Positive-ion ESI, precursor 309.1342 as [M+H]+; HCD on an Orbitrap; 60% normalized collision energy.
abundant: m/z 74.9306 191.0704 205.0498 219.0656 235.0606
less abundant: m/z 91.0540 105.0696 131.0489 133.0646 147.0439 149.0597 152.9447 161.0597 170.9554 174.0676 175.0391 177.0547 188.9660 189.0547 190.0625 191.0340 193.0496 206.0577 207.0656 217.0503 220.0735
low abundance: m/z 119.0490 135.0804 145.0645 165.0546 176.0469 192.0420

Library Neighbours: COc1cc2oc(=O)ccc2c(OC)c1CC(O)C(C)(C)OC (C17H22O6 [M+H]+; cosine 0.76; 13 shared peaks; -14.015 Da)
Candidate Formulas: C17H24OS2 (+0.2 ppm), C9H17F5N4O2 (-0.8 ppm), C16H20O6 (+3.0 ppm); 19 CHNOPSFCl formulas within 5 ppm
Formula: C16H20O6
Precursor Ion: C16H21O6+
Class: Phenylpropanoids and polyketides > Coumarins and derivatives
Np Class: Shikimates and Phenylpropanoids > Coumarins
Name: Toddalolactone
Smiles: COc1cc2oc(=O)ccc2c(OC)c1CC(O)C(C)(C)O
